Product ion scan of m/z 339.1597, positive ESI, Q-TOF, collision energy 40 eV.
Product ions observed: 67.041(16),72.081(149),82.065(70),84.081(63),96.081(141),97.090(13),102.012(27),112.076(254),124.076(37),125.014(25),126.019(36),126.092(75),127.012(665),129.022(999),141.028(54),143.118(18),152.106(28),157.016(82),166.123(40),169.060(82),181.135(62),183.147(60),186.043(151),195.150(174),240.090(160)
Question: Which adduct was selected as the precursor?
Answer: [M+H]+
Question: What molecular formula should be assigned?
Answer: C16H23ClN4O2
Question: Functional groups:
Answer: amide; piperidine; pyrrolidine; pyrazole; aryl chloride
Question: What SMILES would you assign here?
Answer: Cc1c(Cl)cnn1CC(=O)N1CCC(C(=O)N2CCCC2)CC1
